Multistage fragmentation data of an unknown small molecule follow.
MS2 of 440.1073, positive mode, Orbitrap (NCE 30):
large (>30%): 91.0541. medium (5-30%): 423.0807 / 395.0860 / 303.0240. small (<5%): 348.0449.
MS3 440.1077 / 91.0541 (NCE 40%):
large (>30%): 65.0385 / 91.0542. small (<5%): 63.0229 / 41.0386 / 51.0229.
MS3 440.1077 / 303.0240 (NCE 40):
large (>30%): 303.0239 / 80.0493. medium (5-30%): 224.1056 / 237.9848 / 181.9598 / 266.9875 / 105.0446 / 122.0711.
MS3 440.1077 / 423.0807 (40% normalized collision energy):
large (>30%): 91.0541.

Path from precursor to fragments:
C21H23BrN5O+, minus C14H16BrN5O gives C7H7+
C21H23BrN5O+, minus C8H11NO gives C13H12BrN4+
C21H23BrN5O+, minus H3N gives C21H20BrN4O+
ADDUCT	[M+H]+
FORMULA	C21H22BrN5O
SMILES	NC(=O)C1CCN(c2nnc(-c3cccc(Br)c3)n2Cc2ccccc2)CC1
NAME	1-[4-benzyl-5-(3-bromophenyl)-4H-1,2,4-triazol-3-yl]piperidine-4-carboxamide
